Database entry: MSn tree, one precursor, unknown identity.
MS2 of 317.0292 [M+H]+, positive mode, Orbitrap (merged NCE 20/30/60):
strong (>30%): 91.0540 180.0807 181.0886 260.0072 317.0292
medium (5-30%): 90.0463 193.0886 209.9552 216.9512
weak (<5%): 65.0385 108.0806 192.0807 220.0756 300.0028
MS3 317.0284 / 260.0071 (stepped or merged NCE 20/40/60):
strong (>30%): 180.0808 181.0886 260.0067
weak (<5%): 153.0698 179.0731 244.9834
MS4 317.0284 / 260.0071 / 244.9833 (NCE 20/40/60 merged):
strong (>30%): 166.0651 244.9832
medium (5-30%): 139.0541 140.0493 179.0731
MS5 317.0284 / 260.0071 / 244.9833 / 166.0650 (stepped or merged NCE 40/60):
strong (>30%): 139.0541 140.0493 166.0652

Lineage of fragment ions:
C15H14BrN2O+, minus C2H3NO gives C13H11BrN+, minus CH3 gives C12H8BrN+
Q: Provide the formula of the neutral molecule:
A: C15H13BrN2O
Q: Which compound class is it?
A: Carboxylic acids and derivatives / Amino acids, peptides, and analogues
Q: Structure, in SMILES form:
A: O=C1CNC(c2ccccc2)c2cc(Br)ccc2N1
